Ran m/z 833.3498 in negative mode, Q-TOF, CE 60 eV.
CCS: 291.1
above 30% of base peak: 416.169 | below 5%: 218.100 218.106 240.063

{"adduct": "[2M-H]-", "neutral_mass": "417.1776", "formula": "C21H22F3N5O", "rdbe": "12", "groups": "amide, benzene ring, pyrazole, trifluoromethyl", "name": "1',3',5'-trimethyl-N-[(1r,3r)-3-[4-(trifluoromethyl)phenyl]cyclobutyl]-1H,1'H-[3,4'-bipyrazole]-5-carboxamide", "smiles": "Cc1nn(C)c(C)c1-c1cc(C(=O)NC2CC(c3ccc(C(F)(F)F)cc3)C2)[nH]n1"}
